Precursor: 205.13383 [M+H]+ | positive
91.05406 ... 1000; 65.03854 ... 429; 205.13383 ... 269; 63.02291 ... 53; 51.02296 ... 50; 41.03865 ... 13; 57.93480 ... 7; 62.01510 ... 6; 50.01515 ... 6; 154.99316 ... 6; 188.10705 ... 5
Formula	C12H16N2O
Diagnostic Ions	91.05406 = benzyl/tropylium
Groups	lactam; primary amine; benzene ring
Name	Nebracetam
Smiles	O=C1CC(CN)CN1Cc1ccccc1
Instrument	Orbitrap ID-X, MSn scans merged into one pseudo-MS2
Collision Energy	NCE 15/20/40/60 merged
